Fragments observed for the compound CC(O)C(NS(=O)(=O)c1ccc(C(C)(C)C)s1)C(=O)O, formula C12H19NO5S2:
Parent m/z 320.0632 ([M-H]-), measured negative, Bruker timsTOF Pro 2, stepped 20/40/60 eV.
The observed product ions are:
> (139.0586, 100) C8H11S-
> (140.0565, 9)
> (203.0206, 77) C8H11O2S2-
> (214.0177, 3)
> (320.0644, 33) C12H18NO5S2-
CCS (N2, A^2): 171.7
